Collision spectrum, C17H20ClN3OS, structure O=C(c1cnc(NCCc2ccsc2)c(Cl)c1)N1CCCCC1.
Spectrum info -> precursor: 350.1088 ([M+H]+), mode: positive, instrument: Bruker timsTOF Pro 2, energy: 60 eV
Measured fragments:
above 30% of base peak: 77.039 84.081 111.027 169.017 | 5-30%: 67.054 82.029 111.995 139.990 155.001 157.017 | below 5%: 85.010 105.045 109.011 127.006 252.090
